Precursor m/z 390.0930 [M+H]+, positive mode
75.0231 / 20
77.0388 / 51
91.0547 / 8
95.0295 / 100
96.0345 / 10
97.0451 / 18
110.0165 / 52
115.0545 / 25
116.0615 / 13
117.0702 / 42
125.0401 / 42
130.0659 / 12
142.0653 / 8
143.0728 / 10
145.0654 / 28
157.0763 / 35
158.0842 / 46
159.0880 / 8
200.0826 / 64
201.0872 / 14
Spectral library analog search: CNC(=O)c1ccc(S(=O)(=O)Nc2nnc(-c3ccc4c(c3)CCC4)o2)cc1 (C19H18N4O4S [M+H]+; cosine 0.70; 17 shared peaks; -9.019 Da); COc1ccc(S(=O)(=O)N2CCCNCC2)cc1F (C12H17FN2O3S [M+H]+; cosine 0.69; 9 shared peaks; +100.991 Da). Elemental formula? C18H16FN3O4S. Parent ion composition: C18H17FN3O4S+. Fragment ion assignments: 158.0842 C10H10N2+; 125.0401 C7H6FO+; 117.0702 C9H9+; 95.0295 C6H4F+; 77.0388 C6H5+. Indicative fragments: 91.0547 = benzyl/tropylium; 77.0388 = phenyl. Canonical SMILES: COc1cc(S(=O)(=O)Nc2nnc(-c3ccc4c(c3)CCC4)o2)ccc1F. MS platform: Bruker timsTOF Pro 2. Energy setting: 60 eV. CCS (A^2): 195.5.
